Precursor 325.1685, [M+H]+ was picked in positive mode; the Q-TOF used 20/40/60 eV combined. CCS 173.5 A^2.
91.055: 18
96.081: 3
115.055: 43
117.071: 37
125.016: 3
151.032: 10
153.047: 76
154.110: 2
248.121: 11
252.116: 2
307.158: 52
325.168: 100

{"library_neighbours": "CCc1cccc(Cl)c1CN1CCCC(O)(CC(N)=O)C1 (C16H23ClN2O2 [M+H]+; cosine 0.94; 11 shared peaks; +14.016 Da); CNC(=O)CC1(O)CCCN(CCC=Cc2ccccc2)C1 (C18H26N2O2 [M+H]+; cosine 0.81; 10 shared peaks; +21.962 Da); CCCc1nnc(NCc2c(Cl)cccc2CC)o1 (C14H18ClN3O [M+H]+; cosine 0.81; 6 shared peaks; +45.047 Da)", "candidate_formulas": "C17H25ClN2O2 (+2.4 ppm), C16H25N2O3P (+2.9 ppm), C23H20N2 (-4.4 ppm), C15H21FN4O3 (+4.5 ppm); 32 CHNOPSFCl formulas within 10 ppm", "formula": "C17H25ClN2O2", "diagnostic_ions": "125.016 = chlorobenzyl, 91.055 = benzyl/tropylium", "groups": "amide, alcohol, tertiary amine, benzene ring, piperidine, aryl chloride", "smiles": "O=C(CC1(O)CCCN(Cc2c(Cl)cccc2CC)C1)NC", "name": "2-{1-[(2-chloro-6-ethylphenyl)methyl]-3-hydroxypiperidin-3-yl}-N-methylacetamide"}
